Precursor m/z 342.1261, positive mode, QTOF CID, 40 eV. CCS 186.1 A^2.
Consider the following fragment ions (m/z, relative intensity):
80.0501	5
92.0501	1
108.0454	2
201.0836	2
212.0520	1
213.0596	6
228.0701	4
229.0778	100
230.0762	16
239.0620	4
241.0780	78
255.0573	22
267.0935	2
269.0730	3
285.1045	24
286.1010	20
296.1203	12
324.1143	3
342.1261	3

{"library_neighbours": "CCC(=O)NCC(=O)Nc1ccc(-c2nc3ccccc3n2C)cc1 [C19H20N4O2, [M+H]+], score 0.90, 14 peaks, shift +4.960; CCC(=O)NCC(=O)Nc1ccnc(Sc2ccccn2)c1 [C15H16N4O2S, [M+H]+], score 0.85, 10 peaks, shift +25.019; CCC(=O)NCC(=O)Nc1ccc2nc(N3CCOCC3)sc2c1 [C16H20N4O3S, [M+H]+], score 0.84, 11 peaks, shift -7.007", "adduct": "[M+H]+", "formula": "C18H16FN3O3", "fragments": "296.1203 C17H15FN3O+; 286.1010 C15H13FN3O2+; 255.0573 C14H8FN2O2+; 241.0780 C14H10FN2O+; 229.0778 C13H10FN2O+", "smiles": "CCC(=O)NCC(=O)Nc1ccc2nc(-c3ccc(F)cc3)oc2c1"}
